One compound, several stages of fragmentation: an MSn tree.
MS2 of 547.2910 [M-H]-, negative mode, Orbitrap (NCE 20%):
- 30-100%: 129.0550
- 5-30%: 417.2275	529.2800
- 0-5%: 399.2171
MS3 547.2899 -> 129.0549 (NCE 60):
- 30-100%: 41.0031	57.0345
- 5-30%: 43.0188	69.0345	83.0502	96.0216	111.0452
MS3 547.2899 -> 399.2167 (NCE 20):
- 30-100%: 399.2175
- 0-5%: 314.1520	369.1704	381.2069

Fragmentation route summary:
C30H43O9- -(C24H34O6)-> C6H9O3-
C30H43O9- -(C6H12O4)-> C24H31O5-
Q: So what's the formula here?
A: C30H44O9
Q: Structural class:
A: Lipids and lipid-like molecules > Prenol lipids
Q: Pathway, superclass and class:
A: Terpenoids > Triterpenoids > Lanostane, Tirucallane and Euphane triterpenoids
Q: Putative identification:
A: 20-Hydroxylganoderic acid G
Q: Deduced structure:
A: CC(CC(=O)CC(C)(O)C1CC(=O)C2(C)C3=C(C(=O)C(O)C12C)C1(C)CCC(O)C(C)(C)C1CC3O)C(=O)O
Q: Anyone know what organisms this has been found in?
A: Ganoderma lucidum
